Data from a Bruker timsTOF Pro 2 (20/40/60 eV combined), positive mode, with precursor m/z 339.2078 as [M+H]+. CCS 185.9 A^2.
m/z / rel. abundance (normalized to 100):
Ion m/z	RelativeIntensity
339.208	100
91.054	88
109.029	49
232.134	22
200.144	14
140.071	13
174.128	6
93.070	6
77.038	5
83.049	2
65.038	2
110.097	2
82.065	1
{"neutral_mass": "338.1994", "precursor_ion": "C21H27N2O2+", "fragments": "232.134 C14H18NO2+; 200.144 C14H18N+; 174.128 C12H16N+; 140.071 C7H10NO2+; 109.029 C6H5O2+; 93.070 C7H9+; 91.054 C7H7+; 77.038 C6H5+", "formula": "C21H26N2O2", "groups": "amide, tertiary amine, benzene ring, piperidine, pyrrolidine, furan", "smiles": "Cc1occc1C(=O)N(C)C1CC2CCC(C1)N2Cc1ccccc1"}
